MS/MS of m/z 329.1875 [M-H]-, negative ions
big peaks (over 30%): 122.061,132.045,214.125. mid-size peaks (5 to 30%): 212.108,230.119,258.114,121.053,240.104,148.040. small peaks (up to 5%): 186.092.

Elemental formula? C19H26N2O3. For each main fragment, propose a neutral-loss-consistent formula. 258.114 C15H16NO3-, 240.104 C15H14NO2-, 230.119 C14H16NO2-, 214.125 C14H16NO-, 212.108 C14H14NO-, 132.045 C8H6NO-, 122.061 C7H8NO-, 121.053 C7H7NO-. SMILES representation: Cc1ccc(O)c(NC(=O)C2CCCCC2C(=O)N2CCCC2)c1. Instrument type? Bruker timsTOF Pro 2. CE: 40 eV. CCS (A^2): 180.6.
